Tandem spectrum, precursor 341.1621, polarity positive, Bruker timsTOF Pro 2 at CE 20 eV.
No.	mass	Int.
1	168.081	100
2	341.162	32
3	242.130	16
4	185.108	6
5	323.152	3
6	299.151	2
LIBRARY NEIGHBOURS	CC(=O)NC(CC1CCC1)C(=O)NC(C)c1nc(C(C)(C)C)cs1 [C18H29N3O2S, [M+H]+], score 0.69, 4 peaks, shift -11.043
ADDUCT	[M+H]+
FORMULA	C18H20N4O3
SMILES	CC(=O)NCC(=O)NCC(=O)NC(c1ccccc1)c1ccccn1
